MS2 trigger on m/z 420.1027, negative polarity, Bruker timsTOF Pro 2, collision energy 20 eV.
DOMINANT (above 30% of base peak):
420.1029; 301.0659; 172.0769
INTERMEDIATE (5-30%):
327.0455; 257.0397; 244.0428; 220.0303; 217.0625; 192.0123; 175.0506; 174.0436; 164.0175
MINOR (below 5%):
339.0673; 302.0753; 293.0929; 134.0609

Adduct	[M-H]-
Neutral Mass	421.1096
Precursor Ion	C22H18N3O4S-
Fragments	327.0455 C16H11N2O4S-, 301.0659 C15H13N2O3S-, 192.0123 C9H6NO2S-, 175.0506 C9H7N2O2-, 174.0436 C9H6N2O2-
Formula	C22H19N3O4S
Rdbe	15
Groups	amide, benzene ring, furan, thiophene
Smiles	Cc1oc(-c2cccs2)nc1C(=O)N(CC(=O)Nc1ccccc1)Cc1ccco1
